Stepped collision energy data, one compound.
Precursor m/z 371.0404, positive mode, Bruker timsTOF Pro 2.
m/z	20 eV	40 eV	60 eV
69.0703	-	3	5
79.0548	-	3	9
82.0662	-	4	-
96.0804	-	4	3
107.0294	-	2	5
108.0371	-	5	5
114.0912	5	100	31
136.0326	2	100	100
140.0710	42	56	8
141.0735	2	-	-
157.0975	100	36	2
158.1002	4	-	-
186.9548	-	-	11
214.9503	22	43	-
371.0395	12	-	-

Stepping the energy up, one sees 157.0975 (C7H13N2O2+) lose its lead to 136.0326 (C8H5FO+).
The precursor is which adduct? [M+H]+. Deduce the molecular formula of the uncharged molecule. C15H16BrFN2O3. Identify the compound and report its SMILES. O=C(NC1COc2cc(F)c(Br)cc21)N1C2CCC1COC2. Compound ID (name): N-(5-bromo-6-fluoro-2,3-dihydro-1-benzofuran-3-yl)-3-oxa-8-azabicyclo[3.2.1]octane-8-carboxamide.
